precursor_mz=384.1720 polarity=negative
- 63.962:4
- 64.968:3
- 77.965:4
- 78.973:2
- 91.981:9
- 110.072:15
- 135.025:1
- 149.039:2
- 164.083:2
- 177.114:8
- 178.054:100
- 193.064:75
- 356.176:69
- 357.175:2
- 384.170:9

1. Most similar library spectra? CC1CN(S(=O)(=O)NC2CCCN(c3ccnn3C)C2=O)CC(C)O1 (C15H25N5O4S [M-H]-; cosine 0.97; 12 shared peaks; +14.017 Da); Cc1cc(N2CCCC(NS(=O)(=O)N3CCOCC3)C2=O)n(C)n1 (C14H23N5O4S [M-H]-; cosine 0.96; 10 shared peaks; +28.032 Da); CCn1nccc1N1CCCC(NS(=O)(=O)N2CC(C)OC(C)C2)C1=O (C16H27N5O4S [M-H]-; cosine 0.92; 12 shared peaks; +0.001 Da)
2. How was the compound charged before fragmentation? [M-H]-
3. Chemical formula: C16H27N5O4S
4. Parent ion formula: C16H26N5O4S-
5. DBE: 6
6. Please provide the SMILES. Cc1cc(N2CCCC(NS(=O)(=O)N3CC(C)OC(C)C3)C2=O)n(C)n1
7. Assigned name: N-[1-(1,3-dimethyl-1H-pyrazol-5-yl)-2-oxopiperidin-3-yl]-2,6-dimethylmorpholine-4-sulfonamide
8. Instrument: Bruker timsTOF Pro 2
9. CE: 40 eV
10. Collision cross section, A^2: 194.0
